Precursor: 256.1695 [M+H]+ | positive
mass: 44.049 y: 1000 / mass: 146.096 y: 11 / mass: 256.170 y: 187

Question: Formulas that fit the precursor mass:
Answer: C17H21NO (-0.4 ppm), C7H19F2N7O (+1.2 ppm), C12H21F4N (+4.7 ppm), C14H22FNO2 (-4.8 ppm); 5 CHNOPSFCl formulas within 5 ppm
Question: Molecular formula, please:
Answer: C17H21NO
Question: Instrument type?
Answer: Orbitrap ID-X
Question: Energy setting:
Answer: NCE 30%
